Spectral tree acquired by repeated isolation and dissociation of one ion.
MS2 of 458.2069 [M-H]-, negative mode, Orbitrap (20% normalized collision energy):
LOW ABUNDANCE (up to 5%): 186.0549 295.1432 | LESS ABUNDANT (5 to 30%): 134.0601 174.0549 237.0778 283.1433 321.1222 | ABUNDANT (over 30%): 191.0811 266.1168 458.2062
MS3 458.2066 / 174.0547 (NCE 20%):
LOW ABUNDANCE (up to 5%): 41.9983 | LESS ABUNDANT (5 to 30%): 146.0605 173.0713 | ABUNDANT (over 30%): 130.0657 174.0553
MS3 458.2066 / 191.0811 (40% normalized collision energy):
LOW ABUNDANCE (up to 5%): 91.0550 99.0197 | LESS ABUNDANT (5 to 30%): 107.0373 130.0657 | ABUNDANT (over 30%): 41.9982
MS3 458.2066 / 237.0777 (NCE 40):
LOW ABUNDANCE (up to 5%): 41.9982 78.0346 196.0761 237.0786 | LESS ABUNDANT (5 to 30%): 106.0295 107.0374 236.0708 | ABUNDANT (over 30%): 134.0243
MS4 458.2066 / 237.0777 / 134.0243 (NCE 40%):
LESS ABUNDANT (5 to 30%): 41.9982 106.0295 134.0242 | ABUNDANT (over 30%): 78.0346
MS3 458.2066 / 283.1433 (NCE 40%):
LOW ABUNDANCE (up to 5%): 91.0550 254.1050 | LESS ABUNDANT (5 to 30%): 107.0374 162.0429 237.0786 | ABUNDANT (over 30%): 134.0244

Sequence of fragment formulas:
C27H28N3O4-, minus C17H20N2O2 gives C10H8NO2-
C27H28N3O4-, minus C12H17N2O2 gives C15H11NO2-, minus C8H7 gives C7H4NO2-
C27H28N3O4-, minus C10H9NO2 gives C17H19N2O2-
Question: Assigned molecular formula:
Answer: C27H29N3O4
Question: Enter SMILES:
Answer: CCOc1ccc(NC(=O)C(Cc2ccccc2)NC(=O)CNC(=O)c2ccc(C)cc2)cc1
